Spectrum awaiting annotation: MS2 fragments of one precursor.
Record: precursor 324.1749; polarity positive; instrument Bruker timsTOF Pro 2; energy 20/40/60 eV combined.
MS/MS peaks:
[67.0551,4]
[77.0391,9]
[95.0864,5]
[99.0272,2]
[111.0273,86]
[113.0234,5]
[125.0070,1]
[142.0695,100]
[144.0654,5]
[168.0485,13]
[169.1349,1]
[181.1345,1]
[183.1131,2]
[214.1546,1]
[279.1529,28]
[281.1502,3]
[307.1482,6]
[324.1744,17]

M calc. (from [M+H]+): 324.1749 - 1.0073 = 323.1676 Da
Searched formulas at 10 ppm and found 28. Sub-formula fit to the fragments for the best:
C13H26FN3O3S -0.8 ppm, 91%
C14H30NO3PS -2.4 ppm, 90%
C16H25N3O2S +2.7 ppm, 97%
C9H22FN9OS +7.5 ppm, 95%
Record: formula C16H25N3O2S; mass accuracy +2.7 ppm; RDBE 6; chosen by fragment support.
Product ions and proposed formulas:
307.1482 C16H23N2O2S+, loss of ammonia (H3N)
279.1529 C15H23N2OS+, loss of formamide (or NH3 + CO) (CH3NO)
168.0485 C8H10NOS+, loss of C8H16N2O
142.0695 C7H12NS+, loss of C9H14N2O2
111.0273 C6H7S+, loss of C10H19N3O2
95.0864 C7H11+, loss of C9H15N3O2S
77.0391 C6H5+, loss of C10H21N3O2S
Rough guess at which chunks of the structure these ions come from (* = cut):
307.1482 *C(=O)C1CCC(CNC(=O)N(C)CCc2cccs2)CC1
279.1529 *C1CCC(CNC(=O)N(C)CCc2cccs2)CC1
168.0485 *C(=O)N(C)CCc1cccs1
142.0695 *N(C)CCc1cccs1
Conclusion: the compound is CN(CCc1cccs1)C(=O)NCC1CCC(C(N)=O)CC1, formula C16H25N3O2S.
